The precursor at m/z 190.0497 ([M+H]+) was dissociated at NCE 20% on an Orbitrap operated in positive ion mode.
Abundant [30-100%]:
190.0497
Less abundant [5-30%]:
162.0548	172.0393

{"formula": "C10H7NO3", "fragments": "172.0393 C10H6NO2+; 162.0548 C9H8NO2+", "smiles": "O=C(O)c1ncc2ccccc2c1O"}
